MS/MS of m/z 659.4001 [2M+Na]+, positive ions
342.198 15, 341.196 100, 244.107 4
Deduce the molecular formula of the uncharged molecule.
C17H26N4O2
Assign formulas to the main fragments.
341.196 C17H26N4NaO2+, 244.107 C11H15N3NaO2+
Structure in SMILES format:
COCCn1cc2c(n1)C(NC(=O)N1CCC=C(C)C1)CCC2
MS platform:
Bruker timsTOF Pro 2
CE:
40 eV
Collision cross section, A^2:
248.4
